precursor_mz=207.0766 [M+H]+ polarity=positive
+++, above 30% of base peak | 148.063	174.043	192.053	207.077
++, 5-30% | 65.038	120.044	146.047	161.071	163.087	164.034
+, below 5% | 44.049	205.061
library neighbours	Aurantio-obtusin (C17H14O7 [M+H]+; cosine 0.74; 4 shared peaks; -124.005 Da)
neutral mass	206.0691
candidate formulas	C10H10N2O3 (+0.9 ppm), C8H12F2N2S (+1.9 ppm), C7H11FN2O4 (-4.7 ppm)
formula	C10H10N2O3
smiles	CN(C)c1nc2cccc(C(=O)O)c2o1
instrument	Orbitrap ID-X
collision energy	NCE 45
